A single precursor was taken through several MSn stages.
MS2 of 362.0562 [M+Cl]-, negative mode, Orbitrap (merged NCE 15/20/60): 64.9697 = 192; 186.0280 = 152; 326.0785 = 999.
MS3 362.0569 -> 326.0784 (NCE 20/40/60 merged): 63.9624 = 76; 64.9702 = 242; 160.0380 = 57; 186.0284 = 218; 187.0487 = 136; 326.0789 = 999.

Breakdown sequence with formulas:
C11H16ClF3N3O3S- -(ClH)-> C11H15F3N3O3S-
Q: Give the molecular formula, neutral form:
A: C11H16F3N3O3S
Q: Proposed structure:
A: CCNS(=O)(=O)c1ccc(C(F)(F)F)nc1NCCOC
